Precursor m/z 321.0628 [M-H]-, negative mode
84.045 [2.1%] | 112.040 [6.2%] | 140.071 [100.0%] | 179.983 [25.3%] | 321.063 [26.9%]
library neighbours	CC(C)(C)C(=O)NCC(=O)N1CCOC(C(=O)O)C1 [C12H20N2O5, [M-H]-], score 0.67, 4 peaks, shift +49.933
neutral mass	322.0696
candidate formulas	C12H15FO9 (+0.2 ppm), C13H14ClF3N2O2 (+1.5 ppm), C7H17Cl2FN6O3 (-7.0 ppm); 82 CHNOPSFCl formulas within 10 ppm
formula	C13H14ClF3N2O2
fragments	179.983 C6H2ClF3N-, 140.071 C7H10NO2-, 112.040 C5H6NO2-
groups	amide; alcohol; pyridine; trifluoromethyl; aryl chloride
name	3-chloro-N-(1-cyclobutyl-2-hydroxyethyl)-5-(trifluoromethyl)pyridine-2-carboxamide
smiles	O=C(NC(CO)C1CCC1)c1ncc(C(F)(F)F)cc1Cl
instrument	Bruker timsTOF Pro 2
collision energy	20 eV
ccs	168.5
